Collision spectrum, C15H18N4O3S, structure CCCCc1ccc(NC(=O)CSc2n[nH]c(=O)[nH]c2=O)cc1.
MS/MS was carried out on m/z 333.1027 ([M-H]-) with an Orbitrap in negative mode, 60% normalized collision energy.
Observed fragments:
(41.9979 100) "CNO-";(57.9750 41) "CNS-";(58.9954 34) "C2H3S-";(71.9668 21) "C2OS-";(86.9902 22);(140.9754 25) "C4HN2O2S-";(142.9785 34) "C3HN3O2S-";(173.1072 10)
